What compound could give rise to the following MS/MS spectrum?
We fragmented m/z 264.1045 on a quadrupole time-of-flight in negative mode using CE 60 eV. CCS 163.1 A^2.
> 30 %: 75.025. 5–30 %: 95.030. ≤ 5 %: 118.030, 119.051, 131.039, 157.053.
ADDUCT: [M-H]-
FORMULA: C14H16FNO3
SMILES: O=C(NC1(C(=O)O)CCCCC1)c1ccccc1F
